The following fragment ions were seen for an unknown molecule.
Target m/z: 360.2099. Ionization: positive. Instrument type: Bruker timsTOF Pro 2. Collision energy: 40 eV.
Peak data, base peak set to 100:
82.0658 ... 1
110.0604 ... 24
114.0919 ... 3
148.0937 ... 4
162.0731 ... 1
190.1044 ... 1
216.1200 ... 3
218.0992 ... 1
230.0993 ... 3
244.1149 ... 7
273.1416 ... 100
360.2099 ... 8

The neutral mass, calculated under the [M+H]+ assumption, is 360.2099 - 1.0073 = 359.2026 Da.
Elemental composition C17H27F2N3O3 (+1.6 ppm, RDBE 5), picked from 40 formulas within 10 ppm.
Top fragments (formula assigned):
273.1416 C13H19F2N2O2+, loss of morpholine (C4H9NO)
244.1149 C12H16F2NO2+, loss of C5H12N2O
230.0993 C11H14F2NO2+, loss of C6H14N2O
148.0937 C7H12F2N+, loss of C10H16N2O3
110.0604 C6H8NO+, loss of C11H20F2N2O2
Fragment-to-structure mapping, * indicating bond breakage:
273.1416 *CCN1CC(C(=O)N2CCC(C(F)F)CC2)CC1=O
230.0993 *CC(CC(*)=O)C(=O)N1CCC(C(F)F)CC1
Output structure O=C1CC(C(=O)N2CCC(C(F)F)CC2)CN1CCN1CCOCC1, formula C17H27F2N3O3.
Stereochemistry: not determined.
